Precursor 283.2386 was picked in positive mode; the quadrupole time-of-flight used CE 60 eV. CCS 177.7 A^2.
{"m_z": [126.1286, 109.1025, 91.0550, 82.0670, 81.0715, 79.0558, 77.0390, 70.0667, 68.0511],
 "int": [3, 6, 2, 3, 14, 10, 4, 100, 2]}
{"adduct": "[M+H]+", "formula": "C16H30N2O2", "groups": "amide; secondary amine; pyrrolidine", "smiles": "CCOC1CC(NC(=O)CC2CCCN2)C1(CC)CC"}
